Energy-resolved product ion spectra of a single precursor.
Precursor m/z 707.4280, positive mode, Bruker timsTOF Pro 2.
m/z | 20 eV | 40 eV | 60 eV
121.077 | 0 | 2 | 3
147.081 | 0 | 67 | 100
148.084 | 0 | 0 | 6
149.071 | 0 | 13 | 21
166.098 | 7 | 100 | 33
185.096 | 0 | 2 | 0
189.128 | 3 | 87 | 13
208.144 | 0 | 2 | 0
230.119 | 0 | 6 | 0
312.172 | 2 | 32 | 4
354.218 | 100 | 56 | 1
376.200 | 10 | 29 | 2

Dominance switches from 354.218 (C21H28N3O2+) to 147.081 (C10H11O+) across the collision energy range.
adduct: [2M+H]+
fragments: 354.218 C21H28N3O2+; 312.172 C18H22N3O2+; 189.128 C13H17O+; 166.098 C8H12N3O+; 149.071 C8H9N2O+; 147.081 C10H11O+
formula: C21H27N3O2
smiles: CC(C)Oc1ccc2c(c1)C(NC(=O)C1CC1c1cnn(C)c1)CCC2
